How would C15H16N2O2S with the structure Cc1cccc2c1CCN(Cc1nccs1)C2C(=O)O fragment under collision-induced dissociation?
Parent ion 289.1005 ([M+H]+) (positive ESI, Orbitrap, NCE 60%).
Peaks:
| Ion m/z | Relative intensity % |
| ----- | ----- |
| 146.0959 | 100 |
| 98.0055 | 72 |
| 176.1066 | 60 |
| 159.1038 | 13 |
| 160.1117 | 10 |
| 119.0851 | 9 |
| 131.0851 | 9 |
| 105.0694 | 7 |
| 144.0804 | 7 |
| 116.0161 | 5 |
| 54.0336 | 5 |
| 158.0959 | 4 |
